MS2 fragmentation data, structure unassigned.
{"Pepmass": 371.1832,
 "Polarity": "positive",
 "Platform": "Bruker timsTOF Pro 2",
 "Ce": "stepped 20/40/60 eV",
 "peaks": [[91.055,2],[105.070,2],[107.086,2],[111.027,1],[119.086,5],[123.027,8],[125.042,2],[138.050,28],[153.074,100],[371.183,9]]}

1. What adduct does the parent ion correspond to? [M+H]+
2. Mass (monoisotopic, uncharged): 370.1749
3. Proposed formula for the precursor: C18H31N2O2S2+
4. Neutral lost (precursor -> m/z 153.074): C9H18N2O2S
5. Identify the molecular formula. C18H30N2O2S2
6. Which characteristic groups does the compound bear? tertiary amine; piperidine; thiophene
7. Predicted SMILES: CC(C)(C)c1ccc(CN2CCC(N3CCS(=O)(=O)CC3)CC2)s1
